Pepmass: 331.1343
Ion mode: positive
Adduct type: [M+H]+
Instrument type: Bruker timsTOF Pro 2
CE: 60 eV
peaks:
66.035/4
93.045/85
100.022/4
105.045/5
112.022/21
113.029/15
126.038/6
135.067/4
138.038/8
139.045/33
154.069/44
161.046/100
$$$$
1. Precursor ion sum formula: C15H19N6OS+
2. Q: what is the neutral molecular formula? C15H18N6OS
3. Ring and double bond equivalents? 10
4. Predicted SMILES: CCC(C)(NC(=O)Nc1nnc2ccccn12)c1nc(C)cs1
